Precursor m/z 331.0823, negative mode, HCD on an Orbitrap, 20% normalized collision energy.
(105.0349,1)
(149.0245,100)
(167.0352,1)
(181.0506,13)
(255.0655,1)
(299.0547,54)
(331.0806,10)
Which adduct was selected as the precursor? [M-H]-
Formula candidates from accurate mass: C17H16O7 (-0.1 ppm), C9H22FN4O2PS2 (-3.0 ppm), C18H17FO3S (+4.0 ppm), C17H20Cl2F2 (-4.3 ppm), C16H19F3S2 (+4.7 ppm); 45 CHNOPSFCl formulas within 5 ppm
Which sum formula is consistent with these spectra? C17H16O7
Note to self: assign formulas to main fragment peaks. 299.0547 C16H11O6-; 181.0506 C9H9O4-; 149.0245 C8H5O3-
Superclass/class: Benzenoids > Benzene and substituted derivatives > Benzophenones
Which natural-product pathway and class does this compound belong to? Polyketides / Aromatic polyketides / Benzophenones
Assigned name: Sulochrin
Identify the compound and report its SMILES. COC(=O)c1cc(O)cc(OC)c1C(=O)c1c(O)cc(C)cc1O
